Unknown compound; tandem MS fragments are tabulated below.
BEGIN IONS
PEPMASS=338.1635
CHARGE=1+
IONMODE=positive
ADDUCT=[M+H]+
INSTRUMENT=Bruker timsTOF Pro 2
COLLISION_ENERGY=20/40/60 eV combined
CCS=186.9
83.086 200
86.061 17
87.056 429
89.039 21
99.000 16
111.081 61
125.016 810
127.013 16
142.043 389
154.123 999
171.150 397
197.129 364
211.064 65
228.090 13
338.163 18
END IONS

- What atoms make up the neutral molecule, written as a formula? C17H24ClN3O2
- Structure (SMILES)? O=C(CC1CCCC1)NCCNC(=O)NCc1ccccc1Cl
- Assigned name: N-[2-({[(2-chlorophenyl)methyl]carbamoyl}amino)ethyl]-2-cyclopentylacetamide
